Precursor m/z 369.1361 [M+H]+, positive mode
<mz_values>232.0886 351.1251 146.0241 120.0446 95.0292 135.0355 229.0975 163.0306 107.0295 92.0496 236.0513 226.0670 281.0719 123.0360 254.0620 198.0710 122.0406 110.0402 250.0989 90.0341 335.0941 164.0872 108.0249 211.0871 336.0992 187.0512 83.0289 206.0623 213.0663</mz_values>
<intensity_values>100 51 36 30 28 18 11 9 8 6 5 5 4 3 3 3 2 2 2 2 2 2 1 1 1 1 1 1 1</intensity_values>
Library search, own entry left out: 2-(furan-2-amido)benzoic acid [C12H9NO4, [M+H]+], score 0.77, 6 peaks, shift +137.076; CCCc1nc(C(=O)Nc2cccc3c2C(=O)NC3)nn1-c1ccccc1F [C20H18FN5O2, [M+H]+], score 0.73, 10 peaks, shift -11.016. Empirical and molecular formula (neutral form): C19H17FN4O3. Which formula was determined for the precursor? C19H18FN4O3+. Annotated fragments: 351.1251 C19H16FN4O2+, 232.0886 C12H11FN3O+, 146.0241 C8H4NO2+. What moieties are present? carboxylic acid, amide, benzene ring, aryl fluoride. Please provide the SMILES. CC(C)c1nc(C(=O)Nc2ccccc2C(=O)O)nn1-c1cccc(F)c1. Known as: 2-[1-(3-fluorophenyl)-5-(propan-2-yl)-1H-1,2,4-triazole-3-amido]benzoic acid. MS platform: Bruker timsTOF Pro 2. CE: 40 eV. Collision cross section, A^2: 191.2.
